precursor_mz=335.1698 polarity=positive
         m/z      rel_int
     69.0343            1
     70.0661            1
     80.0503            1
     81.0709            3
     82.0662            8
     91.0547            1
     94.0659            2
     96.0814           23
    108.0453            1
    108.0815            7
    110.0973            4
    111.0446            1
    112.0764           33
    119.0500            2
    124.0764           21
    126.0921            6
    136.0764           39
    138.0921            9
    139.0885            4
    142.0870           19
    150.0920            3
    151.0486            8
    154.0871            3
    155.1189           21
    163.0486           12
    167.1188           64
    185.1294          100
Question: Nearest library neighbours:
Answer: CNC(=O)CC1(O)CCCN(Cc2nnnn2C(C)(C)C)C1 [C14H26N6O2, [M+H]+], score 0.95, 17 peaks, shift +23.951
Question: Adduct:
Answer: [M+H]+
Question: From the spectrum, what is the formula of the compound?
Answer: C14H21F3N4O2
Question: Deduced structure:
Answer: CNC(=O)CC1(O)CCCN(Cc2nccn2CC(F)(F)F)C1
Question: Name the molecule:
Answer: 2-(3-hydroxy-1-{[1-(2,2,2-trifluoroethyl)-1H-imidazol-2-yl]methyl}piperidin-3-yl)-N-methylacetamide
Question: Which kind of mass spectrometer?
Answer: Bruker timsTOF Pro 2
Question: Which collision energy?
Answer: 40 eV
Question: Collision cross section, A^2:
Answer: 169.8
